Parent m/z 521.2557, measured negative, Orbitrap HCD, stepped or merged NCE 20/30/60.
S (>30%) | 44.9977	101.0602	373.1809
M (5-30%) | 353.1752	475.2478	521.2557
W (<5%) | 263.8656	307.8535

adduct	[M+HCOO]-
formula	C27H37FO6
neutral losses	CH2O2 (formic acid from the adduct) to 475.2478
groups	ester; ketone; alcohol; steroid-type tetracycle
smiles	CCCCC(=O)OC1(C(=O)CO)C(C)CC2C3CCC4=CC(=O)C=CC4(C)C3(F)C(O)CC21C
name	Betamethasone valerate
